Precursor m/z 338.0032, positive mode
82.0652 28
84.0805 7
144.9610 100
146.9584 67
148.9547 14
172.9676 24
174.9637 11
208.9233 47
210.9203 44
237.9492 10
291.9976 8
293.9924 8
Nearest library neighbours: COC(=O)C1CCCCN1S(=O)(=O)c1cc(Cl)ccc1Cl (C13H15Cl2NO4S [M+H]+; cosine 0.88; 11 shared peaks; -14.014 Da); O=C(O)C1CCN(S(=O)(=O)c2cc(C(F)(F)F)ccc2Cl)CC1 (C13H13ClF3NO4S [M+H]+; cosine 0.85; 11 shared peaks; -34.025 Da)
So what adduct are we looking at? [M+H]+
Monoisotopic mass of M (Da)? 336.9942
Which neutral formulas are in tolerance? C18H8ClNO2S (-1.5 ppm), C12H13Cl2NO4S (+5.0 ppm), C12H3F3N5O2P (-5.1 ppm), C9H9FN3O6PS (+7.6 ppm), C8H11ClF2NO7P (+8.8 ppm); 101 CHNOPSFCl formulas within 10 ppm
Top-ranked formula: C12H13Cl2NO4S
Structure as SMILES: O=C(O)C1CCN(S(=O)(=O)c2cc(Cl)cc(Cl)c2)CC1
Which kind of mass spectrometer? Bruker timsTOF Pro 2
Which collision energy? 40 eV
Collision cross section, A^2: 168.4
